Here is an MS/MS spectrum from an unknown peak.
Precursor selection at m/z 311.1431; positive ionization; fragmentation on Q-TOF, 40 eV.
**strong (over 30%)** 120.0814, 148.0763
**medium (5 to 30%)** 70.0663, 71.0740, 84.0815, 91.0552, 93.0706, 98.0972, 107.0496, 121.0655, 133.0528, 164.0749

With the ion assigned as [M+H]+, the free molecule has mass 311.1431 - 1.0073 = 310.1358.
Mass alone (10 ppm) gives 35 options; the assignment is C15H22N2O3S, error +2.3 ppm, RDBE 6.
MS2 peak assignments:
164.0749 C6H14NO2S+, loss of C9H9NO
148.0763 C9H10NO+, loss of C6H13NO2S
133.0528 C8H7NO+, loss of C7H16NO2S
121.0655 C8H9O+, loss of C7H14N2O2S
120.0814 C8H10N+, loss of C7H13NO3S
98.0972 C6H12N+, loss of C9H11NO3S
70.0663 C4H8N+, loss of C11H15NO3S; pyrrolinium (proline/pyrrolidine immonium)
Structural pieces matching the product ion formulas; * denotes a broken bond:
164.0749 *S(=O)(=O)CCN1CCCC1
148.0763 *N1CCOc2cc(C)ccc21
133.0528 *c1ccc2c(c1)OCCN2*
121.0655 *COc1cc(C)ccc1*
Annotated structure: 7-methyl-4-[2-(pyrrolidin-1-yl)ethanesulfonyl]-3,4-dihydro-2H-1,4-benzoxazine (C15H22N2O3S), Cc1ccc2c(c1)OCCN2S(=O)(=O)CCN1CCCC1
